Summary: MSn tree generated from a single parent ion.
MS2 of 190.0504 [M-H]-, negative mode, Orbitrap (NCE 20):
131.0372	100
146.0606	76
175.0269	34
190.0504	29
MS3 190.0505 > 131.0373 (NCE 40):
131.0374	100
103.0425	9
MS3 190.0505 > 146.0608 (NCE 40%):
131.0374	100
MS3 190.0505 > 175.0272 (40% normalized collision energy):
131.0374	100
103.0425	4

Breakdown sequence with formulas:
C10H8NO3- -(C2H3O2)-> C8H5NO-
C10H8NO3- -(CO2)-> C9H8NO-
C10H8NO3- -(CH3)-> C9H5NO3-
formula	C10H9NO3
smiles	COc1ccc2[nH]cc(C(=O)O)c2c1
name	5-Methoxy-1H-indole-3-carboxylic acid
